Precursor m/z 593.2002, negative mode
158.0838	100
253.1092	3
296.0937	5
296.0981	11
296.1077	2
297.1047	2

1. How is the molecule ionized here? [2M-H]-
2. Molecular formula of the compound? C14H19NO4S
3. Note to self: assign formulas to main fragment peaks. 158.0838 C7H12NO3-
4. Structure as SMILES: Cc1ccc(CC(=O)N(CC(=O)O)C2CCOCC2)s1
5. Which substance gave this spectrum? 2-[2-(5-methylthiophen-2-yl)-N-(oxan-4-yl)acetamido]acetic acid
6. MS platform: Bruker timsTOF Pro 2
7. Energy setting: 40 eV
8. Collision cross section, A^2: 240.9
